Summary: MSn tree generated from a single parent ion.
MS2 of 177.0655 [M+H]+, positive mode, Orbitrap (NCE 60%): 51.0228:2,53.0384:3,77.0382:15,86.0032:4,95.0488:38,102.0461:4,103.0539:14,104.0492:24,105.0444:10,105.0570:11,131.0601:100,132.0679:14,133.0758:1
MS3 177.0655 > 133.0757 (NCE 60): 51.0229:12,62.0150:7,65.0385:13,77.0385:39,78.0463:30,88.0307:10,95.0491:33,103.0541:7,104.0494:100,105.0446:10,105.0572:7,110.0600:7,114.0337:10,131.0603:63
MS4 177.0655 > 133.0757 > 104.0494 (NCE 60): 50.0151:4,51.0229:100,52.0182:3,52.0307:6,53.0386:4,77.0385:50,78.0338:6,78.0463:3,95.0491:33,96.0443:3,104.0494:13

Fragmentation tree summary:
C9H9N2O2+ -(CO2)-> C8H9N2+ -(CH3N)-> C7H6N+
Q: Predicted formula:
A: C9H8N2O2
Q: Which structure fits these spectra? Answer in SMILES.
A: O=C(O)Cc1ccc2cn[nH]c2c1
Q: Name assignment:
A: 2-(1H-indazol-6-yl)acetic acid
